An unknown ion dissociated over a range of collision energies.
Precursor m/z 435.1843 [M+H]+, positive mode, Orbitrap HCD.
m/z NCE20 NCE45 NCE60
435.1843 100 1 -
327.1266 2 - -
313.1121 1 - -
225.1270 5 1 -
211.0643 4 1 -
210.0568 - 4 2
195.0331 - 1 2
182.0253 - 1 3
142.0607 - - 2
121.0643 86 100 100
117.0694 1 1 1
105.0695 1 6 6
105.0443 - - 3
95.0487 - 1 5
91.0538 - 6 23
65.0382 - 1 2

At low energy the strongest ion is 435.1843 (C24H27N4O2S+), but at high energy 121.0643 (C8H9O+) outgrows it.
1. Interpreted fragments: 121.0643 C8H9O+, 91.0538 C7H7+
2. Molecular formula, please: C24H26N4O2S
3. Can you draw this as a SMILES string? CCn1nc(C)c2nc(SCc3cccc(OC)c3)n(CCc3ccccc3)c(=O)c21
